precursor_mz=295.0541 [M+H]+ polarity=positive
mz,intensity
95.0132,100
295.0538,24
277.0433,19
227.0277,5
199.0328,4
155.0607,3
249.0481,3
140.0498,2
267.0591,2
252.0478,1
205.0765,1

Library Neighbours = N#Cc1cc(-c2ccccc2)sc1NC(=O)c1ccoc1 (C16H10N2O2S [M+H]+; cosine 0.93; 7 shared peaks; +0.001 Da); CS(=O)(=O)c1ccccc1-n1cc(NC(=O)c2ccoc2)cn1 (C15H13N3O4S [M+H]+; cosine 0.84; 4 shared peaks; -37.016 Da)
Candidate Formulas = C11H13F2O5P (-0.1 ppm), C11H13F3N2S2 (-1.4 ppm), C16H10N2O2S (+1.8 ppm), C6H17ClFN4O2PS (-4.8 ppm), C9H13ClFN4O2P (+6.6 ppm); 65 CHNOPSFCl formulas within 10 ppm
Formula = C16H10N2O2S
Smiles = N#Cc1cc(-c2ccccc2)sc1NC(=O)c1ccco1
Name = N-(3-cyano-5-phenylthiophen-2-yl)furan-2-carboxamide
Instrument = Bruker timsTOF Pro 2
Collision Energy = 20/40/60 eV combined
Ccs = 166.6
